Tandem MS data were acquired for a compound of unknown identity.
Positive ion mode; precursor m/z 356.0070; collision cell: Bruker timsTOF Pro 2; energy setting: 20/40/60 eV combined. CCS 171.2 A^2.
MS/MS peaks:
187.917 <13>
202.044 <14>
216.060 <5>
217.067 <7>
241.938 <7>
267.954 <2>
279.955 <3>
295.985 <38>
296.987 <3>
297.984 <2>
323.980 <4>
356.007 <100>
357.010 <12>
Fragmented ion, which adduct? [M+H]+
Best-fit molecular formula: C13H14BrN3O2S
SMILES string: COC(=O)C1CCc2nnc(-c3ccc(Br)s3)n2CC1
Title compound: methyl 3-(5-bromothiophen-2-yl)-5H,6H,7H,8H,9H-[1,2,4]triazolo[4,3-a]azepine-7-carboxylate
